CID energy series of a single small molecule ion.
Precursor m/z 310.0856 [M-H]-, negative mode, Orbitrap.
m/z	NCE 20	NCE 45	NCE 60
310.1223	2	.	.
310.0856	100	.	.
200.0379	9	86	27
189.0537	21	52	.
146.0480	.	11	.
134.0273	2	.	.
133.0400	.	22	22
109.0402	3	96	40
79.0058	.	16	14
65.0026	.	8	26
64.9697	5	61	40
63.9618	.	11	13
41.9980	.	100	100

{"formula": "C13H17N3O4S", "smiles": "CC(C)CNS(=O)(=O)c1ccc(-c2nnc(C3CC3)o2)o1", "name": "5-(5-CYCLOPROPYL-1,3,4-OXADIAZOL-2-YL)-N-(2-METHYLPROPYL)FURAN-2-SULFONAMIDE"}
